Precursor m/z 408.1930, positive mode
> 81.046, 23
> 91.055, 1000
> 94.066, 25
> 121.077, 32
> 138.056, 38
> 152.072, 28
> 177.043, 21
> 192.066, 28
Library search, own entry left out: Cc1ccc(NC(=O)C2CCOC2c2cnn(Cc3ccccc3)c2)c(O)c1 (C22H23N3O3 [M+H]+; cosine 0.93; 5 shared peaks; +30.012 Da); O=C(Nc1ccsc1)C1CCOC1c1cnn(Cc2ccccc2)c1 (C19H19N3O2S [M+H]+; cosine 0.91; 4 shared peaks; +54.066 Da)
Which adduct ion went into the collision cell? [M+H]+
What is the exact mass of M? 407.1845
Candidate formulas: C16H22F5N7 (+0.1 ppm), C16H25N9O2S (+1.3 ppm), C23H25N3O4 (+3.0 ppm), C14H31ClFN3O7 (+5.6 ppm), C13H31FN3O8P (+6.0 ppm); 106 CHNOPSFCl formulas within 10 ppm
Elemental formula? C23H25N3O4
Motif-indicating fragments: 91.055 = benzyl/tropylium
Translate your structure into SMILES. COc1ccc(NC(=O)C2CCOC2c2cnn(Cc3ccccc3)c2)cc1OC
Instrument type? Bruker timsTOF Pro 2
Which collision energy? 60 eV
Collision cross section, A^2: 210.3
